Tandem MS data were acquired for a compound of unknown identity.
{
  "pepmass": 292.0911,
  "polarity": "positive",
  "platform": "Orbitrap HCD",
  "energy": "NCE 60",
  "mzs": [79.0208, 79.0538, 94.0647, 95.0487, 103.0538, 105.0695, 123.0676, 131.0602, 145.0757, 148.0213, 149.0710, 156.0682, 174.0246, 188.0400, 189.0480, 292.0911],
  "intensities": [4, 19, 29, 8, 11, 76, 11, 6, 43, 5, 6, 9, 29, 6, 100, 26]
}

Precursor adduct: [M+H-2H2O]+. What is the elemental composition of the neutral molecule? C17H17N3O2S. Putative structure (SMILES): Cn1cccc1C(O)CNC(=O)c1csc(-c2ccccc2)n1.
